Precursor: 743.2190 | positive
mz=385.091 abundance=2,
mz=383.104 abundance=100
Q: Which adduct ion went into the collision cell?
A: [2M+Na]+
Q: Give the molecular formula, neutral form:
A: C18H20N2O4S
Q: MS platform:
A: Bruker timsTOF Pro 2
Q: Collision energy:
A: 20 eV
Q: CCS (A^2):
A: 266.5
